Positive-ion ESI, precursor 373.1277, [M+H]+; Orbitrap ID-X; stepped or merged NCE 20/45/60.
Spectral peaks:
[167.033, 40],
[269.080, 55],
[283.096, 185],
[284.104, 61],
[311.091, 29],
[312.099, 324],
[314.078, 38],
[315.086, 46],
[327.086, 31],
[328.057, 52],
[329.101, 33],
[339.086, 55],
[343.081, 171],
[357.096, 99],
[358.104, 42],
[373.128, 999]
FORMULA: C20H20O7
SMILES: c1(OC)cc(OC)c2c(=O)cc(-c3cc(OC)c(OC)c(OC)c3)oc2c1
NAME: 5,7,3',4',5'-Pentamethoxyflavone
